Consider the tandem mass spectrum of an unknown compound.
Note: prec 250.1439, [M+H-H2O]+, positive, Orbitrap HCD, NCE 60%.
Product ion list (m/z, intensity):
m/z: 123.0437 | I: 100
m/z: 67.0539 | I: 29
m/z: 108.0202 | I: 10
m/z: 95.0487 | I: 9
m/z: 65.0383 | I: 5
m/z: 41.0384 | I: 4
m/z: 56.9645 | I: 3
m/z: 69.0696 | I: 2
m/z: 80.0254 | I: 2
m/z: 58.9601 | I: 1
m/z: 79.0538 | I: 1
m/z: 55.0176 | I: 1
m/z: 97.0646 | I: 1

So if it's [M+H-H2O]+, the molecule itself is 250.1439 + 17.0033 = 267.1472 Da.
For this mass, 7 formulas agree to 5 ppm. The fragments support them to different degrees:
C14H21NO4 +0.5 ppm, 98%
C7H21N7O2S -2.1 ppm, 32%
C9H22ClN5O2 +3.7 ppm, 87%
C8H22N5O3P +4.3 ppm, 38%
C14H21NO4 explains the most fragment signal, so it is taken as the formula (+0.5 ppm, 5 rings plus double bonds).
The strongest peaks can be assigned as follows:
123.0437 C7H7O2+, loss of C7H13NO
108.0202 C6H4O2+, loss of C8H16NO
95.0487 C6H7O+, loss of C8H13NO2
67.0539 C5H7+, loss of C9H13NO3
65.0383 C5H5+, loss of C9H15NO3
41.0384 C3H5+, loss of C11H15NO3
Proposed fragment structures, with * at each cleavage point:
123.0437 *C(=O)c1ccoc1CC
108.0202 *Cc1occc1C(*)=O
95.0487 *c1ccoc1CC
With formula C14H21NO4, the structure that explains the spectrum is CCc1occc1C(=O)N(C)CC1(O)CCOCC1.
